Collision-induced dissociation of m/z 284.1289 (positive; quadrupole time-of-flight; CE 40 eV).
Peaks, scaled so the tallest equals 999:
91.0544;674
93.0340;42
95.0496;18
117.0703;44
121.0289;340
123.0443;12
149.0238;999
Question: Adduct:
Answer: [M+H]+
Question: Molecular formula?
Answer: C17H17NO3
Question: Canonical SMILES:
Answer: O=C(NCCCc1ccccc1)c1ccc2c(c1)OCO2
